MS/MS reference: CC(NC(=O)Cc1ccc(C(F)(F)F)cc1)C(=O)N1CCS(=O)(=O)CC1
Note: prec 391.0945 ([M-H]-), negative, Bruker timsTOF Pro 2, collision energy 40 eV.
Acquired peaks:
s (30-100%): 159.044 [C8H6F3-] 113.036 113.072 [C5H9N2O-] 139.051 [C6H7N2O2-]. m (5-30%): 90.986 [C2H3O2S-] 185.022 [C9H4F3O-]. w (0-5%): 256.057 97.042.
